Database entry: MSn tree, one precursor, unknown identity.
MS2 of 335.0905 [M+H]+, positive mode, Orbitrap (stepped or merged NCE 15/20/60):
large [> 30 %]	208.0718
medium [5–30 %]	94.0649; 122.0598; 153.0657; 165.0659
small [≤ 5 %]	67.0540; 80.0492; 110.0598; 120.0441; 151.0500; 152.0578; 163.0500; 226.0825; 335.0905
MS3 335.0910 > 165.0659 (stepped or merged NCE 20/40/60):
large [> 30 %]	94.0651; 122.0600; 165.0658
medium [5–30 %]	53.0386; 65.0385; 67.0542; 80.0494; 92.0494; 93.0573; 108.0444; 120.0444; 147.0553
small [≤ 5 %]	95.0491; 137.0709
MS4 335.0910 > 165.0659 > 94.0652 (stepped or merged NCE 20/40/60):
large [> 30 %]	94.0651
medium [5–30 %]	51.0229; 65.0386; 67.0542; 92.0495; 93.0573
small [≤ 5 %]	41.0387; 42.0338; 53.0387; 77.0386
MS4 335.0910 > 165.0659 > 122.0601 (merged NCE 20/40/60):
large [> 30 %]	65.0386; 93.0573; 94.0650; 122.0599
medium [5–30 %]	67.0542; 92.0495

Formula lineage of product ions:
C15H16ClN4O3+ -(C7H7ClN2O)-> C8H9N2O2+ -(C2HNO2)-> C6H8N+
C15H16ClN4O3+ -(C7H7ClN2O)-> C8H9N2O2+ -(CHNO)-> C7H8NO+
Formula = C15H15ClN4O3
Smiles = O=C(Nc1ccccc1Cl)N1CCC(c2cc(=O)[nH]c(=O)[nH]2)C1
Name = N-(2-chlorophenyl)-3-(2,6-dioxo-1,2,3,6-tetrahydropyrimidin-4-yl)pyrrolidine-1-carboxamide
